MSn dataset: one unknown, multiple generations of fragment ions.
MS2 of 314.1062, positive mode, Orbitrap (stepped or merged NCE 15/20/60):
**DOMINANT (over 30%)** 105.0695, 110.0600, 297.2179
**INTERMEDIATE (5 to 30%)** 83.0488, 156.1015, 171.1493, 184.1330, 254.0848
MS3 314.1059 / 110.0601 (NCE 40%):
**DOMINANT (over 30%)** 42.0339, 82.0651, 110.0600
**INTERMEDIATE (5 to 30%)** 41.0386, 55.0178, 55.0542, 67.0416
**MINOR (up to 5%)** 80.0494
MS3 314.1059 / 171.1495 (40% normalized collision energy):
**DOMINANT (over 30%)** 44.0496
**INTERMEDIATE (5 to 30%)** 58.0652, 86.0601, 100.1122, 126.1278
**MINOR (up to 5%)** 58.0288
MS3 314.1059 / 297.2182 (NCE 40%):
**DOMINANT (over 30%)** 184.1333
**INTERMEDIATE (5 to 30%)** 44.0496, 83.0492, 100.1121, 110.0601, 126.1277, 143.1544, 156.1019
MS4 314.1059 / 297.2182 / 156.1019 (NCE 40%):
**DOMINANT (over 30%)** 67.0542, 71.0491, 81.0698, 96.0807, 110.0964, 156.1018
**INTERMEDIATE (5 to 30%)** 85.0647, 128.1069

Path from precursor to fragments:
C14H20NO5S+, minus C8H12O4S gives C6H8NO+
ADDUCT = [M+H]+
FORMULA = C14H19NO5S
SMILES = Cc1ccc(S(=O)(=O)N2CCOC(CC(=O)O)C2)cc1C
